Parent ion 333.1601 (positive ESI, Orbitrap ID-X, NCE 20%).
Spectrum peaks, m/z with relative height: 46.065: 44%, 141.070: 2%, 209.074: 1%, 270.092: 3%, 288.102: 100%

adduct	[M+H]+
formula	C21H20N2O2
precursor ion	C21H21N2O2+
fragments	288.102 C19H14NO2+, 46.065 C2H8N+
neutral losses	C2H7N (dimethylamine or ethylamine) to 288.102
smiles	CN(C)C(=O)c1ccccc1NC(=O)Cc1cccc2ccccc12
